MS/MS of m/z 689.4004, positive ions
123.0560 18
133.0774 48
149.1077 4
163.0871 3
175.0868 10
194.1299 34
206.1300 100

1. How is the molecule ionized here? [2M+H]+
2. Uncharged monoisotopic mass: 344.1961
3. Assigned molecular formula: C17H24N6O2
4. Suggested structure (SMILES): Cc1cc(C(=O)NCC2CCC(=O)N(C)C2c2cnn(C)c2)nn1C
5. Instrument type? Bruker timsTOF Pro 2
6. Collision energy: 60 eV
7. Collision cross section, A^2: 277.7
